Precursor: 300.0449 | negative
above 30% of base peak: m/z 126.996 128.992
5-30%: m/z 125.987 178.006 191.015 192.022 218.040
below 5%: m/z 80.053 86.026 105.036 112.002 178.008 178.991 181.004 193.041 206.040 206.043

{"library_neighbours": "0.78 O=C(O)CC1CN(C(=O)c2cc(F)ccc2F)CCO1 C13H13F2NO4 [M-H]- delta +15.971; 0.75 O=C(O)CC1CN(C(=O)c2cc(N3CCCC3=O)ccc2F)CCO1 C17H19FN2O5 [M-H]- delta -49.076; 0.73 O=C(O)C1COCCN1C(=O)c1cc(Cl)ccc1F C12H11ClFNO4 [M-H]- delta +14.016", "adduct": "[M-H]-", "formula": "C13H13ClFNO4", "groups": "carboxylic acid, amide, benzene ring, morpholine, aryl fluoride, aryl chloride", "smiles": "O=C(O)CC1CN(C(=O)c2cc(Cl)ccc2F)CCO1", "instrument": "Bruker timsTOF Pro 2", "collision_energy": "40 eV", "ccs": "166.8"}
